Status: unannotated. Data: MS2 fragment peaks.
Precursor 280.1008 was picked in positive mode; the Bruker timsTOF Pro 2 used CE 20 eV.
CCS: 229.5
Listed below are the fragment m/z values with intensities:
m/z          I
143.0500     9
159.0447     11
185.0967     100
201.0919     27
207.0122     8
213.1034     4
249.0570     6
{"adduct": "[M+H]+", "neutral_mass": "279.0929", "precursor_ion": "C14H18NO3S+", "fragments": "249.0570 C13H13O3S+; 207.0122 C10H7O3S+; 185.0967 C13H13O+; 143.0500 C10H7O+", "neutral_losses": "CH5N (methylamine) to 249.0570", "formula": "C14H17NO3S", "rdbe": "7", "groups": "sulfonamide; benzene ring", "smiles": "CCCOc1ccc2cc(S(=O)(=O)NC)ccc2c1"}
